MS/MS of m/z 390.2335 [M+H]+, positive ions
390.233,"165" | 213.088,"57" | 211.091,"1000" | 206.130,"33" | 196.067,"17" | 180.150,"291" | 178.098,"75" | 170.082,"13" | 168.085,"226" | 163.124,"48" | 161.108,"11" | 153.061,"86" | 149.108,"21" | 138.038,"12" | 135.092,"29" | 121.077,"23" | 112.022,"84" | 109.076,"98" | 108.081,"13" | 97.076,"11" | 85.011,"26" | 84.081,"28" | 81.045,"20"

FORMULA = C20H31N5OS
FRAGMENTS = 211.091 C10H15N2OS+; 180.150 C10H18N3+; 168.085 C9H14NS+; 153.061 C8H11NS+; 109.076 C6H9N2+
DIAGNOSTIC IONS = 84.081 = tetrahydropyridinium (piperidine type)
SMILES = CCn1cc(C2CCN(C(=O)NCCc3csc(C(C)(C)C)n3)CC2)cn1
INSTRUMENT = Bruker timsTOF Pro 2
COLLISION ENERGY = 20/40/60 eV combined
CCS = 204.6
